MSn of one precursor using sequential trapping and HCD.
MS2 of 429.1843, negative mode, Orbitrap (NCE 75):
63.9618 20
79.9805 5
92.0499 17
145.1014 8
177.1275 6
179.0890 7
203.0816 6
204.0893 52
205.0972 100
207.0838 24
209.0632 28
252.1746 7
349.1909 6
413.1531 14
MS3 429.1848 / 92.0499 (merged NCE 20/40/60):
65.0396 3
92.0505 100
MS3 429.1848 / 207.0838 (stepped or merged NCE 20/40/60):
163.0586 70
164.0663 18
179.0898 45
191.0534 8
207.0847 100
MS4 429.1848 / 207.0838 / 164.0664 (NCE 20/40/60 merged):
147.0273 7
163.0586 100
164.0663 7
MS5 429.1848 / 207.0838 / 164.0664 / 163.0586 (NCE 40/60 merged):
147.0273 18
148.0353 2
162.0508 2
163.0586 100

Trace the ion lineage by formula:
C23H29N2O4S-, minus C17H23NO4S gives C6H6N-
C23H29N2O4S-, minus C11H14N2O3 gives C12H15OS-, minus C2H3O gives C10H12S-, minus H gives C10H11S-
ADDUCT: [M-H]-
FORMULA: C23H30N2O4S
SMILES: Cc1cc(C(C)(C)C)cc(S(=O)(=O)Nc2ccc(C(=O)N3CCOCC3)cc2)c1C
